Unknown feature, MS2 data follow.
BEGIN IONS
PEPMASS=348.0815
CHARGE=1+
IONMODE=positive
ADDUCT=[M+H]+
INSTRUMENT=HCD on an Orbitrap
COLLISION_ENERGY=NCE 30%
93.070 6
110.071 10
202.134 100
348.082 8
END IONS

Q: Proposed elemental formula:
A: C15H18BrN5
Q: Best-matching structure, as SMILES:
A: Cc1cncc(N2C3CCC2CC(n2cc(Br)cn2)C3)n1
